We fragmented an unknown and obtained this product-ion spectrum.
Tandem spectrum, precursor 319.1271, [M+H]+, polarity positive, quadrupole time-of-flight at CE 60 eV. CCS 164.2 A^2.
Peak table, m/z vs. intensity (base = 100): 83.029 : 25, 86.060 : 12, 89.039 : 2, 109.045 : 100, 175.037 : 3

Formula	C14H17F3N2O3
Groups	amide, secondary amine, benzene ring, morpholine, trifluoromethyl
Smiles	CN(Cc1ccccc1OC(F)(F)F)C(=O)C1CNCCO1
Name	N-methyl-N-{[2-(trifluoromethoxy)phenyl]methyl}morpholine-2-carboxamide
